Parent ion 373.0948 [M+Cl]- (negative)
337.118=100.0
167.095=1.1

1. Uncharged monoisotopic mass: 338.1258
2. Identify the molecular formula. C14H19ClN6O2
3. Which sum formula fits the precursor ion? C14H19Cl2N6O2-
4. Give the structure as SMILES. Cc1nn(CC(=O)NCC2CCC(c3ncn[nH]3)O2)c(C)c1Cl
5. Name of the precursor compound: 2-(4-chloro-3,5-dimethyl-1H-pyrazol-1-yl)-N-{[(2R,5S)-5-(1H-1,2,4-triazol-5-yl)oxolan-2-yl]methyl}acetamide
6. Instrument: Bruker timsTOF Pro 2
7. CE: 20 eV
8. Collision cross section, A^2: 187.6
